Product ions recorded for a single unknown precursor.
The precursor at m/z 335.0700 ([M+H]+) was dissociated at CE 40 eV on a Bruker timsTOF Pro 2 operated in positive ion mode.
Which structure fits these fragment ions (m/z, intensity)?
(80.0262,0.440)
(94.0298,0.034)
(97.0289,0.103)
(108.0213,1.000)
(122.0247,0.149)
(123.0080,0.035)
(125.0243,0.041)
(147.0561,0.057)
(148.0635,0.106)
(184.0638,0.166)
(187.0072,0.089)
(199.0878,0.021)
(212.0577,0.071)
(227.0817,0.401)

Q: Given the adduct [M+H]+, what is the neutral mass? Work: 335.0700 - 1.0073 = 334.0627 Da.
Formula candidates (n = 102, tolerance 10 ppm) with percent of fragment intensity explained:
C15H14N2O5S +1.1 ppm, 100%
C17H11N4O2P +2.3 ppm, 100%
C10H9F3N6O4 -3.0 ppm, 100%
Spectrum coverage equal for C15H14N2O5S and C17H11N4O2P. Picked C15H14N2O5S, +1.1 ppm, RDBE 10.
Key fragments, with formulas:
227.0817 C13H11N2O2+, loss of C2H4O3S
148.0635 C8H8N2O+, loss of C7H7O4S
147.0561 C8H7N2O+, loss of C7H8O4S
80.0262 C5H4O+, loss of C10H11N2O4S
Bond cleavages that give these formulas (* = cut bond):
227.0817 *Cc1ccc(-c2nc(-c3ccc(*)cc3)no2)o1
147.0561 *c1ccc(-c2noc(*)n2)cc1
80.0262 *Cc1ccc(*)o1
The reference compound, COc1ccc(-c2noc(-c3ccc(CS(C)(=O)=O)o3)n2)cc1, has the formula C15H14N2O5S.
